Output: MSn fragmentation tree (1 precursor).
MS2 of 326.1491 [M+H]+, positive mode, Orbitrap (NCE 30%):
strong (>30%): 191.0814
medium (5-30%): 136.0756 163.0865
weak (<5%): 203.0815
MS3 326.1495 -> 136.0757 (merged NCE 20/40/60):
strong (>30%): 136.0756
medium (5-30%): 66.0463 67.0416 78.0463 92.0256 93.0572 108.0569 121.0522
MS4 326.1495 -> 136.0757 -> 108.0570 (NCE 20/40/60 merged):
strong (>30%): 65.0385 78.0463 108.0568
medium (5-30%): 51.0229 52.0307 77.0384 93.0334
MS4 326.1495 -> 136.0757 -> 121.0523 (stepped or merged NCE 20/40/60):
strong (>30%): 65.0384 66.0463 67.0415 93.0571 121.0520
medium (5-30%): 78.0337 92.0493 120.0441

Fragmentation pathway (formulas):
C18H20N3O3+ -(C10H10N2O2)-> C8H10NO+ -(CH2N)-> C7H8O+
C18H20N3O3+ -(C10H10N2O2)-> C8H10NO+ -(CH3)-> C7H7NO+
1. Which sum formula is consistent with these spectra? C18H19N3O3
2. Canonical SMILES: COc1ccc(N2CC(C(=O)Nc3cc(C)ccn3)CC2=O)cc1
